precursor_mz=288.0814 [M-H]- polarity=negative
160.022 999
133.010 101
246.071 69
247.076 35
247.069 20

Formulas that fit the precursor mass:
C8H14F3N3O5 (+0.4 ppm), C14H15N3O2S (+0.6 ppm), C11H19ClF3NS (+2.7 ppm), C11H16FN3O3S (-3.3 ppm); 42 CHNOPSFCl formulas within 10 ppm
Formula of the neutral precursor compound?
C14H15N3O2S
Annotated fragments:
247.076 C12H13N3OS-; 246.071 C12H12N3OS-; 160.022 C9H6NS-
Index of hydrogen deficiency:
9
Compound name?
N-(2-{[4-(1,3-thiazol-4-yl)phenyl]formamido}ethyl)acetamide
Write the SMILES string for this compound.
c1cc(C(=O)NCCNC(C)=O)ccc1-c1cscn1
Which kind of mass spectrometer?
Bruker timsTOF Pro 2
Energy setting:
40 eV
Collision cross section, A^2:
174.0
